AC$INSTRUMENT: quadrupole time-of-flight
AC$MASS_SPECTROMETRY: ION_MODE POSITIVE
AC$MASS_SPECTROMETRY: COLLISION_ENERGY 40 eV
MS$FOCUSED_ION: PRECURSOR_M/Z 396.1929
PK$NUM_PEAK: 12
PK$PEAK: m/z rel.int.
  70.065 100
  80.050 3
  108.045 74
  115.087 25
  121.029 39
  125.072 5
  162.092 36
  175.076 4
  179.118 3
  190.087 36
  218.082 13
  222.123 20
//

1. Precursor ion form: [M+H]+
2. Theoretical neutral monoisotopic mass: 395.1845
3. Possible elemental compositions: C21H30ClNO4 (-1.8 ppm), C22H25N3O4 (+2.8 ppm), C18H31ClFNO5 (-4.7 ppm), C21H31Cl2N3 (-9.8 ppm); 81 CHNOPSFCl formulas within 10 ppm
4. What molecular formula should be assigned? C22H25N3O4
5. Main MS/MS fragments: 222.123 C11H16N3O2+, 218.082 C12H12NO3+, 190.087 C11H12NO2+, 162.092 C10H12NO+, 121.029 C7H5O2+, 115.087 C5H11N2O+, 108.045 C6H6NO+, 70.065 C4H8N+
6. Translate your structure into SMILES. O=C(NCc1ccc(OCC2CC2)nc1)C1CCCN1C(=O)c1ccccc1O
